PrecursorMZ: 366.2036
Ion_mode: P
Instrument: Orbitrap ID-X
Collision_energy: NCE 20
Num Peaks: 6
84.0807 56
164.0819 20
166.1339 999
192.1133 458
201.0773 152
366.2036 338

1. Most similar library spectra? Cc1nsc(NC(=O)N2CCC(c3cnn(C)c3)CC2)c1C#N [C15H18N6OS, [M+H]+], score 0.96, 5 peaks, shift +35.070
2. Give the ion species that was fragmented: [M+H]+
3. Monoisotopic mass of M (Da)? 365.1964
4. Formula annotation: C19H23N7O
5. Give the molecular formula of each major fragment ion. 201.0773 C10H9N4O+; 192.1133 C10H14N3O+; 166.1339 C9H16N3+
6. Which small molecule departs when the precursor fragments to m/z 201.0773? C9H15N3
7. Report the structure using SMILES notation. Cc1[nH]ncc1C1CCN(C(=O)Nc2cccc(-c3ncn(C)n3)c2)CC1
